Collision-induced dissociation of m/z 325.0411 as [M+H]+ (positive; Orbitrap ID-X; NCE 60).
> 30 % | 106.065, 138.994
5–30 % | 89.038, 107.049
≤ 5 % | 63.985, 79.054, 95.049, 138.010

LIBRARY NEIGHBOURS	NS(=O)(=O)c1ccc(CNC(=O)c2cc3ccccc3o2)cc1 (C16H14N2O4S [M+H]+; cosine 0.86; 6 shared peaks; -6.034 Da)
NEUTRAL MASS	324.0335
CANDIDATE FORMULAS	C14H13ClN2O3S (+0.9 ppm), C14H11Cl2FN4 (-2.0 ppm), C11H14ClFN2O4S (-2.7 ppm), C10H11F3N4OS2 (+3.7 ppm), C12H18ClO4PS (-4.2 ppm); 58 CHNOPSFCl formulas within 5 ppm
FORMULA	C14H13ClN2O3S
GROUPS	amide, sulfonamide, benzene ring, aryl chloride
SMILES	NS(=O)(=O)c1ccc(CNC(=O)c2ccccc2Cl)cc1
